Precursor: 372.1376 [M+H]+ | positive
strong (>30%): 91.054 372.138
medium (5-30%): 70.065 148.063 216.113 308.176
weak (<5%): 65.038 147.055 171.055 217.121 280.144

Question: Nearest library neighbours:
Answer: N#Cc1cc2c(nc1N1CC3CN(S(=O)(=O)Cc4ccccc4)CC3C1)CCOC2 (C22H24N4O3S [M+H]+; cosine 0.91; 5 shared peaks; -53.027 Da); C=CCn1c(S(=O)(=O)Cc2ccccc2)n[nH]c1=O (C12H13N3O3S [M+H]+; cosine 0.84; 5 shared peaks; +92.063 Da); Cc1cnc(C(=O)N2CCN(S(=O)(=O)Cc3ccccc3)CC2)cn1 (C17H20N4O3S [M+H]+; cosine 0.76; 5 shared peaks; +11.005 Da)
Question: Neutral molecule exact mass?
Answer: 371.1304
Question: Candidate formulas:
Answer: C19H21N3O3S (-0.1 ppm), C14H28Cl2N3O2P (+1.9 ppm), C13H23ClF5NO3 (+4.5 ppm), C12H23F5NO4P (+5.0 ppm); 48 CHNOPSFCl formulas within 5 ppm
Question: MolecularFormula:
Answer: C19H21N3O3S
Question: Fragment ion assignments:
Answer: 216.113 C12H14N3O+; 148.063 C8H8N2O+; 147.055 C8H7N2O+; 91.054 C7H7+; 70.065 C4H8N+; 65.038 C5H5+
Question: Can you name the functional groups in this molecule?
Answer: sulfonamide; benzene ring; pyrrolidine
Question: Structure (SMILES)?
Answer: c1(N2CCC(N(C)S(=O)(=O)Cc3ccccc3)C2)nc2ccccc2o1
Question: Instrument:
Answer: Orbitrap ID-X
Question: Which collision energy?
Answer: stepped or merged NCE 20/30/60
